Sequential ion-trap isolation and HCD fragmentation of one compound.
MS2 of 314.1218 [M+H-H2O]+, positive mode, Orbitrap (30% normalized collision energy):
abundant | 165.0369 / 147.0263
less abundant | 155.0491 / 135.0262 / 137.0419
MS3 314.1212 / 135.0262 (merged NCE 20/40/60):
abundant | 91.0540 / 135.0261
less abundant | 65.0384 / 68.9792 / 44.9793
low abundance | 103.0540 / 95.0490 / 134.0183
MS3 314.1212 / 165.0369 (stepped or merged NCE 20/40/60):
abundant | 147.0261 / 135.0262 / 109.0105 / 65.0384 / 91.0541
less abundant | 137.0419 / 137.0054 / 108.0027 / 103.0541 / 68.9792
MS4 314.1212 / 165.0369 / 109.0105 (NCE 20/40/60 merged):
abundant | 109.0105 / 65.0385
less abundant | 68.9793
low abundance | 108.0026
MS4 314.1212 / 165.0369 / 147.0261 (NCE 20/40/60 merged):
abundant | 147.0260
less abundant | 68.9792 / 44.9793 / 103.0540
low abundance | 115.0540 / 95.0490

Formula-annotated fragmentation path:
C18H20NO2S+, minus C10H13NO2 gives C8H7S+
C18H20NO2S+, minus C9H11NO gives C9H9OS+, minus C3H4O gives C6H5S+
C18H20NO2S+, minus C9H11NO gives C9H9OS+, minus H2O gives C9H7S+
Q: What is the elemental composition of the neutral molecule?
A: C18H21NO3S
Q: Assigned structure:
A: CCSc1ccccc1C(=O)NCC1(O)CCCc2occc21
